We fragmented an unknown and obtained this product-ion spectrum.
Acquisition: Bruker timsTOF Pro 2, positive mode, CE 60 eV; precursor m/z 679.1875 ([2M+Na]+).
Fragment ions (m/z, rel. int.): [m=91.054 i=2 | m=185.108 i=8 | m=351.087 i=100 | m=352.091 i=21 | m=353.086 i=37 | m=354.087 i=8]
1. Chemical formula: C15H18ClFN2O3
2. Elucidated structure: NC(=O)C1(CNC(=O)Cc2c(F)cccc2Cl)CCOCC1
3. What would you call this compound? 4-{[2-(2-chloro-6-fluorophenyl)acetamido]methyl}oxane-4-carboxamide
